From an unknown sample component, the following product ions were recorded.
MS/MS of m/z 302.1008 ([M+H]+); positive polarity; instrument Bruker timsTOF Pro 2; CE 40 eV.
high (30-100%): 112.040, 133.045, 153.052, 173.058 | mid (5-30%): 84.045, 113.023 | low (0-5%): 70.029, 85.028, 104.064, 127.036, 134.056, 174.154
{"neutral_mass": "301.0926", "precursor_ion": "C14H15F3NO3+", "fragments": "173.058 C9H8F3+, 153.052 C9H7F2+, 133.045 C9H6F+, 113.023 C5H5O3+, 84.045 C4H6NO+", "formula": "C14H14F3NO3", "rdbe": "7", "smiles": "c1cc(C(C)NC(=O)C2CC2C(=O)O)ccc1C(F)(F)F", "name": "2-({1-[4-(trifluoromethyl)phenyl]ethyl}carbamoyl)cyclopropane-1-carboxylic acid"}
